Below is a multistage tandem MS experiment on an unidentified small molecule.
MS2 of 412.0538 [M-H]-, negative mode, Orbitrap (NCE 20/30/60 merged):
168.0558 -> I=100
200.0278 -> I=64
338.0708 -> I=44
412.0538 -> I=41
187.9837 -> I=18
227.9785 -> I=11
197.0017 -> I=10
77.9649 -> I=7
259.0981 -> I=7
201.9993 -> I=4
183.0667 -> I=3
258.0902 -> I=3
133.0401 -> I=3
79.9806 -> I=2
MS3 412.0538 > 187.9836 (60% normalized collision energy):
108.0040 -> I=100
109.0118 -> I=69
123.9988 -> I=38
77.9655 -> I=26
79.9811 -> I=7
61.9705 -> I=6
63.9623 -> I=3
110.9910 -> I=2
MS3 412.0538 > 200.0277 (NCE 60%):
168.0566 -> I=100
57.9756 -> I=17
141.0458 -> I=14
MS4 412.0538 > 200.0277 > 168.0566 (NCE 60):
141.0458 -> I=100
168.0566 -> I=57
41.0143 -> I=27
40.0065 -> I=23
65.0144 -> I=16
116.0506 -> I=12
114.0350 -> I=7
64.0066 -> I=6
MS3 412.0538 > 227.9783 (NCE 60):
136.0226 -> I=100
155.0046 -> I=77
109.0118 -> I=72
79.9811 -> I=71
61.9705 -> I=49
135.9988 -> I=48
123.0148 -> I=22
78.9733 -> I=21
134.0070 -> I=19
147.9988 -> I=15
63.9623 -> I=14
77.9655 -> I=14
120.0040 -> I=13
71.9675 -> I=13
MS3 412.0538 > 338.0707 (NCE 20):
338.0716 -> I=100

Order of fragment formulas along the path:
C18H14N5O3S2- -(C10H8N4)-> C8H6NO3S2-
Question: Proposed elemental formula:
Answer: C18H15N5O3S2
Question: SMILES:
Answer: n12c(SCC(=O)Nc3ccc(S(N)(=O)=O)cc3)nnc1ccc1ccccc12
